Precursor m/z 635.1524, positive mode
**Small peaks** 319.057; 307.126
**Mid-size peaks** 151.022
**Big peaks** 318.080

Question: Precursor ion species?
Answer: [2M+H]+
Question: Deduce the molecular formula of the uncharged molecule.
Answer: C16H15NO4S
Question: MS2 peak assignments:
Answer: 318.080 C16H16NO4S+; 151.022 C8H7OS+
Question: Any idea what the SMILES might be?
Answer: O=C(O)COc1cccc(NC(=O)C2CC2c2ccsc2)c1
Question: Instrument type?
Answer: Bruker timsTOF Pro 2
Question: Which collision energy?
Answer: 20 eV
Question: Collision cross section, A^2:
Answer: 236.4
